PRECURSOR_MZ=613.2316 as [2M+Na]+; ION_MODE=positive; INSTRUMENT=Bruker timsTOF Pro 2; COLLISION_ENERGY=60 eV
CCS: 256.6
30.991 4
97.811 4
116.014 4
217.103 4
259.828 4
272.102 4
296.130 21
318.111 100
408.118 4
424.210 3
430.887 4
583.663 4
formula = C18H17NO3
rdbe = 11
smiles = COC(=O)c1ccc(C(=O)N2CCc3ccccc3C2)cc1
